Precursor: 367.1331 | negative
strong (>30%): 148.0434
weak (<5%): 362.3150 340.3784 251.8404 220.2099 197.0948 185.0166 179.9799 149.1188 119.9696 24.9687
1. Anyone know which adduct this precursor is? [M+HCOO]-
2. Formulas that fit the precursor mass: C16H22N2O3S (-0.7 ppm), C11H23ClN6OS (+2.0 ppm), C16H20ClFN4 (-3.6 ppm), C13H23FN2O4S (-4.2 ppm), C21H19FO2 (-6.2 ppm); 46 CHNOPSFCl formulas within 10 ppm
3. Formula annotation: C16H22N2O3S
4. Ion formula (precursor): C17H23N2O5S-
5. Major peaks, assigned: 148.0434 C5H10NO2S-
6. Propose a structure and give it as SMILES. O=C(NCc1cccc(S(=O)(=O)N2CCCCC2)c1)C1CC1
7. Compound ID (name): N-{[3-(piperidine-1-sulfonyl)phenyl]methyl}cyclopropanecarboxamide
8. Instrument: Bruker timsTOF Pro 2
9. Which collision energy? 60 eV
10. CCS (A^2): 183.8
